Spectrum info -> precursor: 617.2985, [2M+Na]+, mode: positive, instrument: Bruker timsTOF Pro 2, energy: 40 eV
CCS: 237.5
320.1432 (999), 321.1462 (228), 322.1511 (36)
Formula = C16H21F2NO2
Fragments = 320.1432 C16H21F2NNaO2+
